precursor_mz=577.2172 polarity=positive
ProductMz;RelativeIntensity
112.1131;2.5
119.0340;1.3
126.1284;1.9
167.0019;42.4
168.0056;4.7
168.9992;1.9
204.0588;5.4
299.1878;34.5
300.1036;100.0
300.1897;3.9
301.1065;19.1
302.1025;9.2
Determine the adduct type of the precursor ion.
[2M+Na]+
What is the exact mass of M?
277.1136
What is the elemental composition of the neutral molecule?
C15H19NO2S
Functional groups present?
benzene ring
Top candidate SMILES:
Cc1cc(CS(=O)Cc2ccc(C(C)C)cc2)no1
MS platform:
Bruker timsTOF Pro 2
CE:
20/40/60 eV combined
CCS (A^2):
246.7
